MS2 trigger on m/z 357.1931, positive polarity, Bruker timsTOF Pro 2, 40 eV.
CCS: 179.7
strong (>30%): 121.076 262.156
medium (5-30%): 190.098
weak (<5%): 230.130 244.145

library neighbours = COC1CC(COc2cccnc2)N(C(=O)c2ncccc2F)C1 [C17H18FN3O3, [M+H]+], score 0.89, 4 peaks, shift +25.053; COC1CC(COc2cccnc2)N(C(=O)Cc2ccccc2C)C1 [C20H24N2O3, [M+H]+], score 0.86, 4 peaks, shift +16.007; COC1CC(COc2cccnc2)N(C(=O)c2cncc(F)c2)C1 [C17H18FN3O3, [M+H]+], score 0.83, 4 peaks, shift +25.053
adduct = [M+H]+
neutral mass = 356.1848
candidate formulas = C19H24N4O3 (+2.8 ppm), C15H32O7S (-3.0 ppm), C14H30F2N4S2 (-6.1 ppm), C16H34ClO4P (-7.0 ppm); 49 CHNOPSFCl formulas within 10 ppm
formula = C19H24N4O3
rdbe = 10
groups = amide, methoxy, pyridine, pyrrolidine
smiles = COC1CC(COc2cccnc2)N(C(=O)c2cc(N(C)C)ccn2)C1
